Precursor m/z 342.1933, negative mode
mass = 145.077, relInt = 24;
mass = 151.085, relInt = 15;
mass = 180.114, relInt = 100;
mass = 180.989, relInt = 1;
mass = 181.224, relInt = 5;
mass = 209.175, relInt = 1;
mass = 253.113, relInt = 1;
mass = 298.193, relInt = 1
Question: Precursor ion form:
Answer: [M-H]-
Question: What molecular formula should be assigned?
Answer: C18H25N5O2
Question: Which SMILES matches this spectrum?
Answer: CCc1n[nH]c(=O)c(CNC(=O)NCc2cc(C)nc(C)c2)c1CC
Question: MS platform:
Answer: Bruker timsTOF Pro 2
Question: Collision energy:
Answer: 40 eV
Question: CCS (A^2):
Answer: 198.4
